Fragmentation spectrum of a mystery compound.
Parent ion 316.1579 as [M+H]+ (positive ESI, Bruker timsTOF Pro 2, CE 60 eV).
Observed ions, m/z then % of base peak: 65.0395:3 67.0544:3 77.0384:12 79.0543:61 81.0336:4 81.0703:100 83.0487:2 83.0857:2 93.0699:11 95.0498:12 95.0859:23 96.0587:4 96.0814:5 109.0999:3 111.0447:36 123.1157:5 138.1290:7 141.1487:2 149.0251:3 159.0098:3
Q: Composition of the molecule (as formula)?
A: C15H25NO4S
Q: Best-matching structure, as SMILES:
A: Cc1cc(S(=O)(=O)NCC2(CCO)CCCCC2)c(C)o1
